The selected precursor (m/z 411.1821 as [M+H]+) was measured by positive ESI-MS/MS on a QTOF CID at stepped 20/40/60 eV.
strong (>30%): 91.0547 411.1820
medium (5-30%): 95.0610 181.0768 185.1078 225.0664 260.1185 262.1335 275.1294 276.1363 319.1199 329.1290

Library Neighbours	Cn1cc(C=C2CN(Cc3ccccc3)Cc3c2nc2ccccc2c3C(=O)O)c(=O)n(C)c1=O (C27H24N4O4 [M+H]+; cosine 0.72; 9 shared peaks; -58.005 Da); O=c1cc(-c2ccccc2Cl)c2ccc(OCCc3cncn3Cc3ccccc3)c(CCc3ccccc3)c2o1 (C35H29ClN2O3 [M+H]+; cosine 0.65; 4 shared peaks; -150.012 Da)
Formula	C25H22N4O2
Fragments	319.1199 C18H15N4O2+; 260.1185 C17H14N3+; 185.1078 C12H13N2+; 181.0768 C12H9N2+; 91.0547 C7H7+
Neutral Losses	C7H8 (toluene) to 319.1199
Diagnostic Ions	91.0547 = benzyl/tropylium
Groups	carboxylic acid; tertiary amine; benzene ring; pyridine; imidazole
Smiles	Cn1cnc(C=C2CN(Cc3ccccc3)Cc3c2nc2ccccc2c3C(=O)O)c1
